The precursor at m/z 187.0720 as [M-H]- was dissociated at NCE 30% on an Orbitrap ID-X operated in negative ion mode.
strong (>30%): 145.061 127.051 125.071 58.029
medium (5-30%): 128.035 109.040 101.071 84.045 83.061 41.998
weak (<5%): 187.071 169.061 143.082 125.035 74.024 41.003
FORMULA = C7H12N2O4
FRAGMENTS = 127.051 C5H7N2O2-, 125.071 C6H9N2O-, 58.029 C2H4NO-
NEUTRAL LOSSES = C5H7NO3 (pyroglutamic acid) to 58.029
DIAGNOSTIC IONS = 41.998 = cyanate
CLASS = Organic acids and derivatives > Carboxylic acids and derivatives > Amino acids, peptides, and analogues
NP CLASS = Amino acids and Peptides > Small peptides > Dipeptides
SMILES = CC(=O)NC(CCC(N)=O)C(=O)O
NAME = N-Acetyl-L-glutamine
REPORTED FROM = Caenorhabditis elegans
